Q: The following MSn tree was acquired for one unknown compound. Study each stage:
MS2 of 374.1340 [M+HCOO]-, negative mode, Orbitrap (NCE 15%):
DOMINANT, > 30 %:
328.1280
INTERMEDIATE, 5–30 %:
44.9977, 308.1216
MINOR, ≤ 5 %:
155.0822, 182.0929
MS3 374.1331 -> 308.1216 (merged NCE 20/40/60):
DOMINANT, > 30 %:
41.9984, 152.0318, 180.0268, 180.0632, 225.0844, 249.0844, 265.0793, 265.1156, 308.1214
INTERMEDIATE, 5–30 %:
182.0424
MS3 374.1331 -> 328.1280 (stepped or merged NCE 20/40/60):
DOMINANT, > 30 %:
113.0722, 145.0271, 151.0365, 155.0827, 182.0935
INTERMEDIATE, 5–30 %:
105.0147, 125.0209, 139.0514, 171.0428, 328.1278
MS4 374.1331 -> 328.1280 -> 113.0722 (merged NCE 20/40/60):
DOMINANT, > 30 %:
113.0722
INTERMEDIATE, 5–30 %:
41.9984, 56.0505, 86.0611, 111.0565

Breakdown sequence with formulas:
C16H19F3N3O4- -(CH3FO2)-> C15H16F2N3O2-
C16H19F3N3O4- -(CH2O2)-> C15H17F3N3O2- -(C10H8F3NO)-> C5H9N2O-
{"formula": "C15H18F3N3O2", "smiles": "NC(CC(=O)NCC(=O)NC1CC1)Cc1cc(F)c(F)cc1F"}
